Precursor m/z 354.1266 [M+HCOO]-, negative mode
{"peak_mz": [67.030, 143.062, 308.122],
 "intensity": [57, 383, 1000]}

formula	C18H16FN3O
precursor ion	C19H17FN3O3-
smiles	Cc1cc(CNC(=O)c2ccc(-n3ccnc3)cc2)ccc1F
instrument	Bruker timsTOF Pro 2
collision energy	stepped 20/40/60 eV
ccs	190.3
